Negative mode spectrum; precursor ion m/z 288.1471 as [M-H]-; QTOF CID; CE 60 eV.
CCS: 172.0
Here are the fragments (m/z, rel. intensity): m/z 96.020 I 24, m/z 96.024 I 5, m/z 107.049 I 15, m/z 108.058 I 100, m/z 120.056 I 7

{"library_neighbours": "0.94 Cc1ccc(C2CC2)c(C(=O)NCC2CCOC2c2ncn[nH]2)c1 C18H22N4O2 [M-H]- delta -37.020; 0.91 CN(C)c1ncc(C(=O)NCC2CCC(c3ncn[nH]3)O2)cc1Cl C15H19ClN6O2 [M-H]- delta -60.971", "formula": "C14H19N5O2", "smiles": "Cc1ccc(C(=O)NCC2CCOC2c2ncn[nH]2)n1C"}
